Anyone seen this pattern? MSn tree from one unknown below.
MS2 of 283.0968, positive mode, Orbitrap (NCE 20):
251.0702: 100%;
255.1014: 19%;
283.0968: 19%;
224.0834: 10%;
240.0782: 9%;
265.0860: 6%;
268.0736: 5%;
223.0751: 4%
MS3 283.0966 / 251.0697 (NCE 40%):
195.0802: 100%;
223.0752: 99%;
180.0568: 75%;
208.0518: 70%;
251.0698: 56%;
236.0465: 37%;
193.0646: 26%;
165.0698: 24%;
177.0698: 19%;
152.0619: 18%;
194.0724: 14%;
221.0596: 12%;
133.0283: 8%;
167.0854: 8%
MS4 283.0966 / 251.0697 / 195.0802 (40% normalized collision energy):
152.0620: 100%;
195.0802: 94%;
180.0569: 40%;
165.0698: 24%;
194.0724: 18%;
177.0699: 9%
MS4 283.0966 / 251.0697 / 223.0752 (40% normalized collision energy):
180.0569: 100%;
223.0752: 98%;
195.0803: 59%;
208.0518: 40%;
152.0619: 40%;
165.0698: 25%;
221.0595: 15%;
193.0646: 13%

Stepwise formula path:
C17H15O4+, minus CH4O gives C16H11O3+, minus C2O2 gives C14H11O+
C17H15O4+, minus CH4O gives C16H11O3+, minus CO gives C15H11O2+
Q: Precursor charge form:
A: [M+H-H2O]+
Q: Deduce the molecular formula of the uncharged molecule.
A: C17H16O5
Q: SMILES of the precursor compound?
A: COc1cccc(C(O)C2OC(=O)c3ccccc32)c1OC
